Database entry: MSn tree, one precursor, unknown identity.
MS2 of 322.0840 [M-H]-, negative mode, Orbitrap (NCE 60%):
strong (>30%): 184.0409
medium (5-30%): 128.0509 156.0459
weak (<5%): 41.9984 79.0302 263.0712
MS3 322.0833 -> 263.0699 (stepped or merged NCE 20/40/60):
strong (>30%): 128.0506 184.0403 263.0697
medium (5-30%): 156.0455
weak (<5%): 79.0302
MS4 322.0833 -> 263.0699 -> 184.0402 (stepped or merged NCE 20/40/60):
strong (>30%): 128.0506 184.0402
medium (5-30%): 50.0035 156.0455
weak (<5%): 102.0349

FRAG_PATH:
C17H12N3O4- -(C2H3O2)-> C15H9N3O2- -(C4H3N2)-> C11H6NO2-
Question: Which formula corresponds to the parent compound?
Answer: C17H13N3O4
Question: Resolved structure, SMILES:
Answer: O=C(O)COc1ccc(NC(=O)c2ccnnc2)c2ccccc12
